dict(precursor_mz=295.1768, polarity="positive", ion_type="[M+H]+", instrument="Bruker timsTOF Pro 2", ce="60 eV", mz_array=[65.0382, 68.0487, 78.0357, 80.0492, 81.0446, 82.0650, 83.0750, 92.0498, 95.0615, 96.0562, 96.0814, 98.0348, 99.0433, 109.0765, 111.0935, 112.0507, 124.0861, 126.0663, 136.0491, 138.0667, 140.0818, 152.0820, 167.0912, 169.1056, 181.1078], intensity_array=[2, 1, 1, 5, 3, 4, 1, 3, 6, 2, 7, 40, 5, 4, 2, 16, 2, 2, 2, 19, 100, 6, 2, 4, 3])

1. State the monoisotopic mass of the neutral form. 294.1692
2. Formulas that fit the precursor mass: C14H22N4O3 (+1.1 ppm), C12H24F2N4S (+1.9 ppm), C13H27ClN2O3 (-5.1 ppm), C14H22F4N2 (-8.1 ppm); 13 CHNOPSFCl formulas within 10 ppm
3. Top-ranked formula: C14H22N4O3
4. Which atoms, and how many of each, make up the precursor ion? C14H23N4O3+
5. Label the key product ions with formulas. 140.0818 C6H10N3O+; 138.0667 C6H8N3O+; 98.0348 C3H4N3O+
6. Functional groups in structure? amide; piperidine
7. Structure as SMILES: O=C(COC1CCCC1)N1CCCC(c2nc(=O)[nH][nH]2)C1
